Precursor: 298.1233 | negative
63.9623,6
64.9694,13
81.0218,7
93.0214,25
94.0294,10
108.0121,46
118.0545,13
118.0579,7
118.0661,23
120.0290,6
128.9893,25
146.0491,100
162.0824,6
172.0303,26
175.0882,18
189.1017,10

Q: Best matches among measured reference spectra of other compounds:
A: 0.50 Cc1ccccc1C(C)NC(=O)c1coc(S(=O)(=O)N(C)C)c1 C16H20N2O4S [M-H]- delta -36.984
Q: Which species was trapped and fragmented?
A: [M-H]-
Q: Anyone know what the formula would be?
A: C13H21N3O3S
Q: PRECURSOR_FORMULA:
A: C13H20N3O3S-
Q: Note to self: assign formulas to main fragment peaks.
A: 175.0882 C10H11N2O-, 128.9893 C4H3NO2S-, 118.0545 C7H6N2-, 108.0121 C2H6NO2S-, 94.0294 C5H4NO-, 93.0214 C5H3NO-, 64.9694 HO2S-, 63.9623 O2S-
Q: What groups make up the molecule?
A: amide; sulfonamide
Q: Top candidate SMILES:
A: O=S(=O)(c1c[nH]c(C(=O)N(CC)CC(=C)C)c1)N(C)C
Q: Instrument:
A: Bruker timsTOF Pro 2
Q: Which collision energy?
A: 60 eV
Q: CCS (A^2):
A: 171.2
